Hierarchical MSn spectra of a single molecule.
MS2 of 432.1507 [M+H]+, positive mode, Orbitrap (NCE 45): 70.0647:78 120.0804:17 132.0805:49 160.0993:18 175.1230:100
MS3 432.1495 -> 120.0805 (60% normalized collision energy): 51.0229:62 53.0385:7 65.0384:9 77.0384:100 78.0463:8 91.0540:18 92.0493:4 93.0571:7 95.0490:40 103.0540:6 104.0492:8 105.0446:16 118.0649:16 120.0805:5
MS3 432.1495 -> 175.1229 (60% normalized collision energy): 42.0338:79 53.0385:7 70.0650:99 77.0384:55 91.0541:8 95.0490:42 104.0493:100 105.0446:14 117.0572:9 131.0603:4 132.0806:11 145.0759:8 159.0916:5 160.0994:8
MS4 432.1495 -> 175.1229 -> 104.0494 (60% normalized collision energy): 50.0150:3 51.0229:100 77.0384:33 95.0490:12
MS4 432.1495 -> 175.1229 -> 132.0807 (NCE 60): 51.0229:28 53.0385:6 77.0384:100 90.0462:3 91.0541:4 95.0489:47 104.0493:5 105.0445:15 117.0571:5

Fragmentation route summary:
C20H20F6N3O+ -(C12H10F6N2O)-> C8H10N+
C20H20F6N3O+ -(C9H5F6NO)-> C11H15N2+ -(C4H9N)-> C7H6N+
C20H20F6N3O+ -(C9H5F6NO)-> C11H15N2+ -(C2H5N)-> C9H10N+
Elemental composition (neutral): C20H19F6N3O. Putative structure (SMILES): O=C(CN1CCN(c2ccccc2)CC1)Nc1cc(C(F)(F)F)cc(C(F)(F)F)c1.
